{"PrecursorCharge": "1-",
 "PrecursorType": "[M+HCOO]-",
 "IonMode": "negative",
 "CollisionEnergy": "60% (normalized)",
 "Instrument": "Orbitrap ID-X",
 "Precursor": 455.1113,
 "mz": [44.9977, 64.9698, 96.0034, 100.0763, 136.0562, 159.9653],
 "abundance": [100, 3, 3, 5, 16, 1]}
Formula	C19H23FN2O3S2
Groups	amide; aniline nitrogen; sulfonamide; benzene ring; thiophene; aryl fluoride
Smiles	CC(C)(C)C(=O)NCCc1ccc(S(=O)(=O)N2CCc3cc(F)ccc32)s1
